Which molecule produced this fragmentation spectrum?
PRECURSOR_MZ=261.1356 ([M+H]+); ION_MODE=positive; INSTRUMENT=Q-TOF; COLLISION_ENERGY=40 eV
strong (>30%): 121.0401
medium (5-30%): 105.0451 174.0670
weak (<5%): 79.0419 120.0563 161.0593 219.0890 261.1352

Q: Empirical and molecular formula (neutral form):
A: C13H16N4O2
Q: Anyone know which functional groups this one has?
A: amide; pyridine
Q: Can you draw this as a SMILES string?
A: CC(C)NC(=O)CCc1nc(-c2ccncc2)no1
